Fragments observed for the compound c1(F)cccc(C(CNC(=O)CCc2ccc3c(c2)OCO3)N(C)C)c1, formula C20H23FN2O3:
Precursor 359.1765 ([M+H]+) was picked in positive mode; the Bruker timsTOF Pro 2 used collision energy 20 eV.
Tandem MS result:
{"ions": {"135.0450": 11.4,"138.0723": [25.5, "C8H9FN+"],"177.0552": [6.4, "C10H9O3+"],"314.1191": [100.0, "C18H17FNO3+"],"359.1767": [23.5, "C20H24FN2O3+"]}}
CCS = 179.0
